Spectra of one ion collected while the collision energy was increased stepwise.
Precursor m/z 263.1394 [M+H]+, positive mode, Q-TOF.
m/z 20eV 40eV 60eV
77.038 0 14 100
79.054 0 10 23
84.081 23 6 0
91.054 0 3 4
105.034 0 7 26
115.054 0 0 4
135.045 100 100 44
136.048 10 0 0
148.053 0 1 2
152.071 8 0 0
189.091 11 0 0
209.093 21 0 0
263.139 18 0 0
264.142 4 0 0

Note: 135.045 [C8H7O2+] is the top peak at low CE, replaced by 77.038 [C6H5+] once the energy is high.
1. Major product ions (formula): 209.093 C10H13N2O3+; 135.045 C8H7O2+; 105.034 C7H5O+; 84.081 C5H10N+; 79.054 C6H7+; 77.038 C6H5+
2. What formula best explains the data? C14H18N2O3
3. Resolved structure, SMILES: O=C(CNCC1CC1)NCc1cccc2c1OCO2
4. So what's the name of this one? N-[(1,3-dioxaindan-4-yl)methyl]-2-[(cyclopropylmethyl)amino]acetamide
